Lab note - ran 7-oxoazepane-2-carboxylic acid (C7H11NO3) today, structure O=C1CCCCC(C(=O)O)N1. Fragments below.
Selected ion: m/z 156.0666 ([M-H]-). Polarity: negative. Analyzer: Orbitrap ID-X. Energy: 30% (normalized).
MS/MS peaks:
[112.0765, 22] "C6H10NO-"
[156.0663, 100] "C7H10NO3-"
